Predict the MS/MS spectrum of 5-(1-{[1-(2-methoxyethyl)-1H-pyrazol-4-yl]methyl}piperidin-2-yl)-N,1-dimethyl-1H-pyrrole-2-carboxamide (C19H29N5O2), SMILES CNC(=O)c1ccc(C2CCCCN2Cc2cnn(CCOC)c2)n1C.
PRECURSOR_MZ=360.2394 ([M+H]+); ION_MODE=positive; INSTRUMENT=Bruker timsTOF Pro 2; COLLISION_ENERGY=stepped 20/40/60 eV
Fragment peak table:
strong (>30%): 139.0872 [C7H11N2O+]
medium (5-30%): 81.0449 [C4H5N2+] 84.0809 [C5H10N+] 312.1710 [C18H22N3O2+] 329.1973 [C18H25N4O2+] 360.2385 [C19H30N5O2+]
weak (<5%): 205.1334 [C12H17N2O+] 234.1598 [C13H20N3O+] 277.1661 286.1912 [C17H24N3O+]
CCS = 191.2
